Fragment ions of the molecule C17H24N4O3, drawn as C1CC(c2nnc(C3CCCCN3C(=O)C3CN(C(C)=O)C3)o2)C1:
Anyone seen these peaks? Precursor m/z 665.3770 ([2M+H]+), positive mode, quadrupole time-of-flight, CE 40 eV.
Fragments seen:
strong (>30%): 250.119 333.192
medium (5-30%): 126.055 191.082 220.145
weak (<5%): 84.081 125.072 190.098
Collision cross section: 250.0
